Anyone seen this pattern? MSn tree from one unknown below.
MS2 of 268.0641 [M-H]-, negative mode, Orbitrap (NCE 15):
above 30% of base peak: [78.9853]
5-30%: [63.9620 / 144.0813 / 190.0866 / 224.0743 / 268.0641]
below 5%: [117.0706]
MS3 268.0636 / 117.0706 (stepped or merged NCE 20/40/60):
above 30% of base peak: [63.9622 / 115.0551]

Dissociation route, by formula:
C12H14NO4S-, minus C3H5NO4S gives C9H9-
Question: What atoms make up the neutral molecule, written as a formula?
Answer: C12H15NO4S
Question: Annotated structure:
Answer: CS(=O)(=O)N1CCc2ccccc2C1CC(=O)O
